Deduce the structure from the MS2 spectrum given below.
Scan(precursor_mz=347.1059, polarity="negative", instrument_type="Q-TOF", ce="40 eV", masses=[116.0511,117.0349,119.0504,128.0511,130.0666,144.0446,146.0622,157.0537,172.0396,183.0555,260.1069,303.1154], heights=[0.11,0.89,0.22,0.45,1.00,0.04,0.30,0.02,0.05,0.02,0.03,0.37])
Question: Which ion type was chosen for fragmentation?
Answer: [M-H]-
Question: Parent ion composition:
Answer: C20H15N2O4-
Question: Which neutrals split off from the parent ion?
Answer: CO2 (carbon dioxide) to 303.1154
Question: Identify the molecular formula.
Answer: C20H16N2O4
Question: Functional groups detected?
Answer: carboxylic acid, amide, benzene ring, indole, furan
Question: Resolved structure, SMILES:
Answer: O=C(Cc1c[nH]c2ccccc12)NCc1c(C(=O)O)oc2ccccc12
